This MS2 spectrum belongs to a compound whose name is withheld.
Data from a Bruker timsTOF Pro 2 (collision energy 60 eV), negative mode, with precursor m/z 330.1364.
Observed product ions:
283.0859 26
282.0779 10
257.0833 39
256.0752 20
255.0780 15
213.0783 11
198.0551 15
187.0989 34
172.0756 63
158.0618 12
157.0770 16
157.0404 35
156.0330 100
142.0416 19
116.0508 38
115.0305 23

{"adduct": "[M-H]-", "neutral_mass": "331.1433", "formula": "C19H17N5O", "smiles": "CCc1n[nH]c(-c2ccccc2NC(=O)c2ccc(CC#N)cc2)n1"}
